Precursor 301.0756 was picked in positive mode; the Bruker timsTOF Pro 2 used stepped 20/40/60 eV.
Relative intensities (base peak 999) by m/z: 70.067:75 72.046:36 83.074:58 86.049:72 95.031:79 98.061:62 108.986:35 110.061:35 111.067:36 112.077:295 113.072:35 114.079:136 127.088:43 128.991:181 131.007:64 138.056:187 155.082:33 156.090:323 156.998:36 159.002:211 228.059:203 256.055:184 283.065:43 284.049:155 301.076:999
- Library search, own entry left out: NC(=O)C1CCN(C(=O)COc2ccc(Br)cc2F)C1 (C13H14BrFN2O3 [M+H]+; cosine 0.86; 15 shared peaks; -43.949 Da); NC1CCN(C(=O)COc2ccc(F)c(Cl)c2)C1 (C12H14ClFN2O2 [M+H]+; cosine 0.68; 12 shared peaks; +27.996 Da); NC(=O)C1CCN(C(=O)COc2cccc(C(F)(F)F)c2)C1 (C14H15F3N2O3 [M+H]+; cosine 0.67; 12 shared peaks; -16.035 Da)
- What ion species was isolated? [M+H]+
- Exact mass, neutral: 300.0677
- Which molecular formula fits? C13H14ClFN2O3
- For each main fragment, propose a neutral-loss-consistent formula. 159.002 C7H5ClFO+, 156.090 C7H12N2O2+, 112.077 C6H10NO+
- What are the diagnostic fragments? 70.067 = pyrrolinium (proline/pyrrolidine immonium)
- Moieties: amide; benzene ring; pyrrolidine; aryl fluoride; aryl chloride
- Annotated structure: NC(=O)C1CCN(C(=O)COc2ccc(F)cc2Cl)C1
- What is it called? 1-[2-(2-chloro-4-fluorophenoxy)acetyl]pyrrolidine-3-carboxamide
